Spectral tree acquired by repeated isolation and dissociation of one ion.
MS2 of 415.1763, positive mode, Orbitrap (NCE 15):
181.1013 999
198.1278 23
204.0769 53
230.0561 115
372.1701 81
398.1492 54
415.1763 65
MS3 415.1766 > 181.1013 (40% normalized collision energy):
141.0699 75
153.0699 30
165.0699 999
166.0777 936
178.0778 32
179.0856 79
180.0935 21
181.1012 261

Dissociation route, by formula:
C24H23N4O3+ -(C10H10N4O3)-> C14H13+
ADDUCT: [M+H]+
FORMULA: C24H22N4O3
SMILES: Cc1ccc(-c2cccc(CNC(=O)Nc3cccc(N4C(=O)CNC4=O)c3)c2)cc1
